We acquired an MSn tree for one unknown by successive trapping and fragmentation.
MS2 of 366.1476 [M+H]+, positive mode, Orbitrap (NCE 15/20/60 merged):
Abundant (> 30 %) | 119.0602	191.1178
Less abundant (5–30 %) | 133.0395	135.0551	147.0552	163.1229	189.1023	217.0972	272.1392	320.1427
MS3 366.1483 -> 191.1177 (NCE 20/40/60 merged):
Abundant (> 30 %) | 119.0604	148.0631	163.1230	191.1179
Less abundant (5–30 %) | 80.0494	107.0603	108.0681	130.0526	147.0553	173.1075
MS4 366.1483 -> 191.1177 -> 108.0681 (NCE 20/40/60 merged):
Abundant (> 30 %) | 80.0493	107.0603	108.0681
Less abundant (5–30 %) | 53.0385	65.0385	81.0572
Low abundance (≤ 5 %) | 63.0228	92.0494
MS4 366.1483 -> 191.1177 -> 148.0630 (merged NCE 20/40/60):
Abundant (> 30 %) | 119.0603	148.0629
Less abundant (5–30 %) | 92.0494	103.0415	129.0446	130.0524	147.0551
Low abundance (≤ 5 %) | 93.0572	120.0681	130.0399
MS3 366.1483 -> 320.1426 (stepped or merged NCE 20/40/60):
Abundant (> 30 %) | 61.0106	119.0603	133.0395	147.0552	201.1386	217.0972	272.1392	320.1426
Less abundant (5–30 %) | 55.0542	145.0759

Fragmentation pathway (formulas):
C17H24N3O4S+ -(C6H9NO3S)-> C11H15N2O+ -(C5H7O)-> C6H8N2+
C17H24N3O4S+ -(C6H9NO3S)-> C11H15N2O+ -(C3H7)-> C8H8N2O+
C17H24N3O4S+ -(CH2O2)-> C16H22N3O2S+
Molecular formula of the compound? C17H23N3O4S. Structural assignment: CSCCC(NC(=O)N1c2ccccc2NC(=O)C1C(C)C)C(=O)O.
